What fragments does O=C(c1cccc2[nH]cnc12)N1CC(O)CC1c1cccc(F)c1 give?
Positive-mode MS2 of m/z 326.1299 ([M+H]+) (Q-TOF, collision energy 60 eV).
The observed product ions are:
	117.045	1.000
	145.040	0.520
	90.034	0.209
	145.052	0.111
	146.048	0.076
	135.056	0.021
CCS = 174.1
